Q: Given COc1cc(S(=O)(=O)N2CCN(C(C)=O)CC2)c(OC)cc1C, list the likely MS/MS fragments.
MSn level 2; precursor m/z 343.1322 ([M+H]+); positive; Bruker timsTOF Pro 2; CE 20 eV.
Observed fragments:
-----
85.0759|10
121.0650|4
123.0808|18
127.0870|8
149.0381|6
151.0759|32
152.0833|17
167.0709|13
215.0379|25
301.1222|100
303.1206|8
343.1325|31
-----
